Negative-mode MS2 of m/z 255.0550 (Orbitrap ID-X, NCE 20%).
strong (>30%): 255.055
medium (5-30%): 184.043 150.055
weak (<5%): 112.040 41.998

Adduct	[M-H]-
Diagnostic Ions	41.998 = cyanate
Formula	C9H12N4O3S
Rdbe	6
Smiles	C1CSCCCN1C(=O)c1n[nH]c(=O)[nH]c1=O
